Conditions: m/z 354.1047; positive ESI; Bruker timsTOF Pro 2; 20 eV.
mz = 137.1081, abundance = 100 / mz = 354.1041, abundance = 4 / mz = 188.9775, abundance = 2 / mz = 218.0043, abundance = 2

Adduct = [M+H]+
Candidate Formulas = C16H20ClN3O2S (+2.7 ppm), C18H18ClF2NO2 (-5.6 ppm), C15H17FN3O4P (+9.5 ppm); 97 CHNOPSFCl formulas within 10 ppm
Formula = C16H20ClN3O2S
Fragments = 137.1081 C8H13N2+
Smiles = Cc1cccc(Cl)c1S(=O)(=O)N1CC(C)(C)C1c1nccn1C
